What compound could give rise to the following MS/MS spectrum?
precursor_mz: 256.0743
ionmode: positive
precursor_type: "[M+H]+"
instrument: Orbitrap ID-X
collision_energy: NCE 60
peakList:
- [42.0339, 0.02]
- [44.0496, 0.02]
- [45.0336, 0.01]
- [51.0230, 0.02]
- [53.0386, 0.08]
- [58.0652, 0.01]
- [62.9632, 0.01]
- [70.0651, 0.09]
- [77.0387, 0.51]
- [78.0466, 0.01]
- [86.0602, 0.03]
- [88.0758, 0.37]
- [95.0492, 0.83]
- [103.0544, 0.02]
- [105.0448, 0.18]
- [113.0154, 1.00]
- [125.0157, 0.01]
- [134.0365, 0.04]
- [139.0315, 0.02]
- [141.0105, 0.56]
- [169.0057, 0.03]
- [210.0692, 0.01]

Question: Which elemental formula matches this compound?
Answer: C12H14ClNO3
Question: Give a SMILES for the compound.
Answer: O=C(O)C(c1ccc(Cl)cc1)N1CCOCC1
